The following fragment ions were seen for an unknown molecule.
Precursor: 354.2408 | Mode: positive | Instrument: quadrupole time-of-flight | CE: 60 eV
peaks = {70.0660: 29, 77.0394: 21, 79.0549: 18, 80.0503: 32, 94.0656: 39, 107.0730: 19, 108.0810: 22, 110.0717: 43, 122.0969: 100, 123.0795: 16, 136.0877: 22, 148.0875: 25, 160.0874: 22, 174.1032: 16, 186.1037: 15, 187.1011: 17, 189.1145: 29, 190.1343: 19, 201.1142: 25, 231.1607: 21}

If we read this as [M+H]+, the neutral should be 354.2408 - 1.0073 = 353.2335 Da.
25 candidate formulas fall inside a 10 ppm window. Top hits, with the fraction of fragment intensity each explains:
C19H27N7 +2.1 ppm, 97%
C23H31NO2 -5.5 ppm, 97%
C16H31N7S -7.5 ppm, 93%
Result: C19H27N7 (+2.1 ppm, RDBE 10). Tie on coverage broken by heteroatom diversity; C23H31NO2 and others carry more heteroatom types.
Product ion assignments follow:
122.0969 C8H12N+, loss of C11H16N6
110.0717 C5H8N3+, loss of C14H20N4
94.0656 C6H8N+, loss of C13H20N6
80.0503 C5H6N+, loss of C14H22N6
70.0660 C4H8N+, loss of C15H20N6; pyrrolinium (proline/pyrrolidine immonium)
Substructure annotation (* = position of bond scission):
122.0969 *CN1CC(*)C(C2CC2)C1
110.0717 *c1nc(C2CC2)n[nH]1
This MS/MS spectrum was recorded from c1c(CN2CC(c3nc(C4CC4)n[nH]3)C(C3CC3)C2)nnn1C1CCC1, which has the formula C19H27N7.
Closely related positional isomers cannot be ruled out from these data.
